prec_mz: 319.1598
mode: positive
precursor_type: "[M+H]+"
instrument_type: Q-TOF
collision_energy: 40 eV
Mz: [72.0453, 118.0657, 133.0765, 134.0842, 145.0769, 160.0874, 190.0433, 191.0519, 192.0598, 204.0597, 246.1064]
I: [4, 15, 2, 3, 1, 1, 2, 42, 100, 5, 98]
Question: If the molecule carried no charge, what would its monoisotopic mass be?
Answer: 318.1514
Question: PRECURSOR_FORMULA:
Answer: C16H23N4OS+
Question: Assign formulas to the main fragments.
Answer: 246.1064 C13H16N3S+, 204.0597 C10H10N3S+, 192.0598 C9H10N3S+, 72.0453 C3H6NO+
Question: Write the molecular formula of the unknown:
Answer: C16H22N4OS
Question: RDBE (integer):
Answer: 8
Question: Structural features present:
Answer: amide, thioether, benzene ring
Question: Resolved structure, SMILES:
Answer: Cc1ccc(-c2nnc(SC(C(=O)N(C)C)C(C)C)[nH]2)cc1
